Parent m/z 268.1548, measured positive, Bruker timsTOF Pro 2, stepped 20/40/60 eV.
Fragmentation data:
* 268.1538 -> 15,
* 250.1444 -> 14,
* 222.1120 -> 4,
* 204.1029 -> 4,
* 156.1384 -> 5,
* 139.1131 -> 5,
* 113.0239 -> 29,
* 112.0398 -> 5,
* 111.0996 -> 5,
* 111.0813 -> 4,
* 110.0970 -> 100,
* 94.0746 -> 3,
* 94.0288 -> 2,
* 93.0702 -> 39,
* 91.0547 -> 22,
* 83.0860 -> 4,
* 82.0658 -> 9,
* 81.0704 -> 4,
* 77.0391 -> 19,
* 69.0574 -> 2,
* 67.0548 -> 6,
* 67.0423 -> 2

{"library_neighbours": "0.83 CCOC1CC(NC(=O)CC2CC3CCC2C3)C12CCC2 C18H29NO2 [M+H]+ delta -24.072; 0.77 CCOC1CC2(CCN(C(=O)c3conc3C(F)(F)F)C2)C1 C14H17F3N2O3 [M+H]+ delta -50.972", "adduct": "[M+H]+", "neutral_mass": "267.1471", "formula": "C14H21NO4", "smiles": "CCOC1CC(NC(=O)C2CC2C(=O)O)C12CCC2", "name": "2-({3-ethoxyspiro[3.3]heptan-1-yl}carbamoyl)cyclopropane-1-carboxylic acid"}
